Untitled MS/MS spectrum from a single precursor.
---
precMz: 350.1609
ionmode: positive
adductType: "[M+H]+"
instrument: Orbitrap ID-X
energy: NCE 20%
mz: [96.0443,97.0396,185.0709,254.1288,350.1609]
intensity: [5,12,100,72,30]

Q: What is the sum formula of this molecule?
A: C19H19N5O2
Q: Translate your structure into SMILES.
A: C1CN(C(=O)c2cc(-c3ccccc3)nn2C)CC1Oc1ccncn1
